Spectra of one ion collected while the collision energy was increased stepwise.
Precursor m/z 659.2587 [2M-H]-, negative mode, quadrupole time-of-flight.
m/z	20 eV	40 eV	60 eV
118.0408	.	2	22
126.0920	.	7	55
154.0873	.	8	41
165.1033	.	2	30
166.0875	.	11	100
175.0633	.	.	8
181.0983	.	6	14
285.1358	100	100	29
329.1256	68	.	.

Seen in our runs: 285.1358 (C15H17N4O2-) tops the low-energy scan, 166.0875 (C9H12NO2-) tops the high-energy scan.
Molecular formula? C16H18N4O4. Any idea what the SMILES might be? O=C(O)C(C(=O)NCc1nc(-c2ccncc2)no1)C1CCCC1.
